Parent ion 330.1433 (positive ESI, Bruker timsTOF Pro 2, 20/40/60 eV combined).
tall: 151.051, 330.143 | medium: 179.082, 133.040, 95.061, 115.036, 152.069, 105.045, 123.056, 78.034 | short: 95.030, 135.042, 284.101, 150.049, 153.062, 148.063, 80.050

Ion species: [M+H]+. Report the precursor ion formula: C15H19F3N3O2+. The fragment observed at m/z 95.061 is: C5H7N2+. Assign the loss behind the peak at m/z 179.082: C6H8F3N. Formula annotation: C15H18F3N3O2. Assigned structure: C(=O)(Nc1cc(C)cnc1OCC)N1CC2C(C1)C2C(F)(F)F.
